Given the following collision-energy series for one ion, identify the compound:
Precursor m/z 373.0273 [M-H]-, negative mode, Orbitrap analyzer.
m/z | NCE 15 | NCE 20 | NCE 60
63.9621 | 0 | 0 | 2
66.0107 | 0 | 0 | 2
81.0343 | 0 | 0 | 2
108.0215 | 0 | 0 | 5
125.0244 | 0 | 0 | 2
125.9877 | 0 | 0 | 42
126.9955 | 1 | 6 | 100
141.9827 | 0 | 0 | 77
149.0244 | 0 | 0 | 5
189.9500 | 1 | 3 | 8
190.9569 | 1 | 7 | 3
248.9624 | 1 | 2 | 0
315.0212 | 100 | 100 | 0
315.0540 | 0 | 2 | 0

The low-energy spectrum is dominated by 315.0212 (C12H12ClN2O4S-), the high-energy spectrum by 126.9955 (C6H4ClO-).
- Elemental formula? C14H15ClN2O6S
- Structural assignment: CCc1onc(C)c1NS(=O)(=O)c1ccc(OCC(=O)O)c(Cl)c1
